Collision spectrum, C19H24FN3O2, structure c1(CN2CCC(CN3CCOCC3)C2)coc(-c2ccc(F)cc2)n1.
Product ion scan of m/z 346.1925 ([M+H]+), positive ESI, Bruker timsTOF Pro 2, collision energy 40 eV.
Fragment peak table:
100.0763 29 C5H10NO+
101.0393 4
121.0454 100
148.0566 48 C9H7FN+
176.0516 66 C10H7FNO+
259.1249 16 C15H16FN2O+
346.1930 3 C19H25FN3O2+
